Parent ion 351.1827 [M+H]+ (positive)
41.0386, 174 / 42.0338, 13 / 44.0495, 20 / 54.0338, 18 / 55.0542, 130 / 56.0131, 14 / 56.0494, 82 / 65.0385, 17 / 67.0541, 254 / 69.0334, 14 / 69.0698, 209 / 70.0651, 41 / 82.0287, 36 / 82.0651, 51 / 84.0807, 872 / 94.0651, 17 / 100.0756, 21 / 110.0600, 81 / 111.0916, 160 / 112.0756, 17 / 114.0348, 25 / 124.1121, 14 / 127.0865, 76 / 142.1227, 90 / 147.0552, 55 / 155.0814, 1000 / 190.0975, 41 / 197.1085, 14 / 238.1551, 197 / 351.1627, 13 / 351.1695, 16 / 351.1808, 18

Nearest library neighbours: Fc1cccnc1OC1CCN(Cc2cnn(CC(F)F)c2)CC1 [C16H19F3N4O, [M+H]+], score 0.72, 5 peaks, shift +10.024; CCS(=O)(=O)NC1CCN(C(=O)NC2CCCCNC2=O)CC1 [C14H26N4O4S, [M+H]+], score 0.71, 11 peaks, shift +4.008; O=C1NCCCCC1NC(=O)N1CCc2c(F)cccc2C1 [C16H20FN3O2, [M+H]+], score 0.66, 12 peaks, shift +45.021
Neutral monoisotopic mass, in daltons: 350.1754
What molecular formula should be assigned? C17H23FN4O3
Substructure-indicative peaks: 84.0807 = tetrahydropyridinium (piperidine type)
Assigned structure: O=C1NCCCCC1NC(=O)N1CCC(Oc2ncccc2F)CC1
MS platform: Orbitrap ID-X, MSn scans merged into one pseudo-MS2
Collision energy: merged NCE 15/20/40/60
